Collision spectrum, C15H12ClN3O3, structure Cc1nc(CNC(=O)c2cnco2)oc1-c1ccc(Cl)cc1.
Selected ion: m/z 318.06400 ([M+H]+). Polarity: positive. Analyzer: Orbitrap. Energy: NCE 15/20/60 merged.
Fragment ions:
Low (≤ 5 %) at m/z 119.04876, 129.04436, 194.03695 [C10H9ClNO+].
Mid (5–30 %) at m/z 102.04602, 318.06424 [C15H13ClN3O3+].
High (> 30 %) at m/z 137.01498, 206.03693 [C11H9ClNO+].
